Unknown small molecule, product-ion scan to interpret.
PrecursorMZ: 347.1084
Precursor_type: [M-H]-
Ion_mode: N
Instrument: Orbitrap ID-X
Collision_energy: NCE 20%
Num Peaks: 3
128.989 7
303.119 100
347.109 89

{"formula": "C17H20N2O4S", "groups": "carboxylic acid; sulfonamide; benzene ring", "smiles": "CC(C1CC1)N(Cc1ccccc1)S(=O)(=O)c1c[nH]c(C(=O)O)c1"}
